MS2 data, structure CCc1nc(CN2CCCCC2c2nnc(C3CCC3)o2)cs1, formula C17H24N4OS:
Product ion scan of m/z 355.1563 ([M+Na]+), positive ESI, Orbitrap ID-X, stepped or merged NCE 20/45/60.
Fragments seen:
strong (>30%): 126.0368 [C6H8NS+] 209.1106 [C11H17N2S+] 355.1559 [C17H24N4NaOS+]
medium (5-30%): 70.9946 82.0647 [C5H8N+] 105.0695 144.0474 215.1177
weak (<5%): 141.0116 188.1426
